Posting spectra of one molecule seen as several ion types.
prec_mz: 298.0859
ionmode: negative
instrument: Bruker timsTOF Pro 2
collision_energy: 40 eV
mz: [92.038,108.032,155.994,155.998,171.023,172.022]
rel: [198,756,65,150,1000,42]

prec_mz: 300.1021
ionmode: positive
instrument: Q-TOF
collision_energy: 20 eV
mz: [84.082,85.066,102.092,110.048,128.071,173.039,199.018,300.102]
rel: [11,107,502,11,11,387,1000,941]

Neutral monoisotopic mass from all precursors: 299.0932 from 298.0859 as [M-H]-, 299.0948 from 300.1021 as [M+H]+.
formula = C12H17N3O4S
fragments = from the [M-H]- precursor, 171.023 C6H7N2O2S-; 155.998 C5H4N2O2S-; 92.038 C5H4N2-
smiles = CS(=O)(=O)c1ccc(NC(=O)NCC2CCCO2)cn1
